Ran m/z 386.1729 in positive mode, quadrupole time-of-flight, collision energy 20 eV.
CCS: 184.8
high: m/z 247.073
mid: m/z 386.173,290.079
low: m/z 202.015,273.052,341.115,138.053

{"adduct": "[M+H]+", "fragments": "290.079 C8H15F3N3O3S+, 202.015 C5H7F3NO2S+", "formula": "C15H26F3N3O3S", "smiles": "CN(C)S(=O)(=O)C1CN(C(=O)NC2CCCCCC2)CC1C(F)(F)F"}
